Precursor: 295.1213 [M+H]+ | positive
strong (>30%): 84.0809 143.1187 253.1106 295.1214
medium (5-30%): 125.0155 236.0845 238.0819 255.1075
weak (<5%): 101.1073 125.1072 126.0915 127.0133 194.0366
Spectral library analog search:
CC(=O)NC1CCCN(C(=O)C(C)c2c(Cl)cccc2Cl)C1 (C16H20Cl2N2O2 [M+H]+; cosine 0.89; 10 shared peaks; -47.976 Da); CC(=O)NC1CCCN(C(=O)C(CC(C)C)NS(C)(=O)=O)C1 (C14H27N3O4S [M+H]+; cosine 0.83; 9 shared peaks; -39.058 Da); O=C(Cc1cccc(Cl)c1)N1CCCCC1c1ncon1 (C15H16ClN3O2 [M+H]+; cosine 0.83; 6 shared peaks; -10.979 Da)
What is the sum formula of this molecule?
C15H19ClN2O2
Which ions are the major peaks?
253.1106 C13H18ClN2O+, 236.0845 C13H15ClNO+, 194.0366 C10H9ClNO+, 143.1187 C7H15N2O+, 125.0155 C7H6Cl+, 84.0809 C5H10N+
What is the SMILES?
CC(=O)NC1CCN(C(=O)Cc2cccc(Cl)c2)CC1
MS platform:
Bruker timsTOF Pro 2
CE:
20 eV
Collision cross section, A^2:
167.3
